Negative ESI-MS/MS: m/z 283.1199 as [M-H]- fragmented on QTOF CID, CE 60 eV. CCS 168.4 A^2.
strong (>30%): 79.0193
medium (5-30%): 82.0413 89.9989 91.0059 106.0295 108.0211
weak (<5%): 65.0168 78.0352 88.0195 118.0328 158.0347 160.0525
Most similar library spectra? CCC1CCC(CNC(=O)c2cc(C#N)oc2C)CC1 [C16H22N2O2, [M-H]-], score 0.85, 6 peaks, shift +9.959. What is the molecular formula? C15H16N4O2. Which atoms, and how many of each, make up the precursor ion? C15H15N4O2-. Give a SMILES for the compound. Cc1oc(C#N)cc1C(=O)Nc1ccnn1C(C)C1CC1.
